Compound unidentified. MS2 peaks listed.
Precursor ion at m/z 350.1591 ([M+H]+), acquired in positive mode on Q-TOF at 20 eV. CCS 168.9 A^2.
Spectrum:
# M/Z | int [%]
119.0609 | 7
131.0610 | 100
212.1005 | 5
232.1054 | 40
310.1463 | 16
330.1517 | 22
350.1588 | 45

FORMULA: C17H18F3N5
SMILES: FC(F)(F)c1cn2c(n1)CCC(CNCc1cnn3ccccc13)C2
